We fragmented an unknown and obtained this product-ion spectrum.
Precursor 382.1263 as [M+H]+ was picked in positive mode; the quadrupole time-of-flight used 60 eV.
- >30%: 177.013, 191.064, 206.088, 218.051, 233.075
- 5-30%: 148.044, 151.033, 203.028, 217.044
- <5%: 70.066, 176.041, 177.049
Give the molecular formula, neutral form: C17H23N3O3S2. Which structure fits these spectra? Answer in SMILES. CC(C)(C)c1nc2ccc(NC(=O)C3CCCN3S(C)(=O)=O)cc2s1.
